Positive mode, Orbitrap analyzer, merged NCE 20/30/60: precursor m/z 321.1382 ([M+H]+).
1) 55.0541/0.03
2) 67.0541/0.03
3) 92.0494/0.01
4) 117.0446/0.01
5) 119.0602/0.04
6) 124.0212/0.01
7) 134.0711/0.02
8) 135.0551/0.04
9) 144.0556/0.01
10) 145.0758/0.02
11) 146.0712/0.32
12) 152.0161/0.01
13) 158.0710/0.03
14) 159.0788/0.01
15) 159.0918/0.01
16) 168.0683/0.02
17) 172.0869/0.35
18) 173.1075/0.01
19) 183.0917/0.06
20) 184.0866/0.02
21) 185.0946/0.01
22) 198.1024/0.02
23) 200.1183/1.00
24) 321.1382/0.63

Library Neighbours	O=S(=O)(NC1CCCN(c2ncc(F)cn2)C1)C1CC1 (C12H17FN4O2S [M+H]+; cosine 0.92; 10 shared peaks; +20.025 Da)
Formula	C15H20N4O2S
Fragments	200.1183 C12H14N3+, 172.0869 C10H10N3+, 146.0712 C8H8N3+
Smiles	Cc1ccc(C#N)c(N2CCCC(NS(=O)(=O)C3CC3)C2)n1
